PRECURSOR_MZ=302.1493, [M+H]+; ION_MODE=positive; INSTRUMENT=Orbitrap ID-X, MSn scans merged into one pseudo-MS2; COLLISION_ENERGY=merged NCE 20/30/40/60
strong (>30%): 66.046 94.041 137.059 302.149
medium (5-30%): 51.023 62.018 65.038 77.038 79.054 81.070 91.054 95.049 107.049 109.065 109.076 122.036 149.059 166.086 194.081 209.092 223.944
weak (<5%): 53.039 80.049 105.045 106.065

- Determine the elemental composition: C16H19N3O3
- What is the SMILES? COc1cccc(CNCc2cccnc2)c1OCC(N)=O
